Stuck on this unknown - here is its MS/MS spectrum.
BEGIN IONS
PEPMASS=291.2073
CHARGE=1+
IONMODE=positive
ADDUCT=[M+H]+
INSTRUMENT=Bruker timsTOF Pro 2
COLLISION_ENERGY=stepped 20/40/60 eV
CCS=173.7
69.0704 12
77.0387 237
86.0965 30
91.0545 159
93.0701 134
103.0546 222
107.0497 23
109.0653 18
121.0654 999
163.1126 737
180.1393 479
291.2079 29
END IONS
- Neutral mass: 290.1994
- Which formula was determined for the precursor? C17H27N2O2+
- Neutral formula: C17H26N2O2
- Annotated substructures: urea; benzene ring
- 2D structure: CCCOc1cccc(CCNC(=O)NC2CC(C)C2)c1
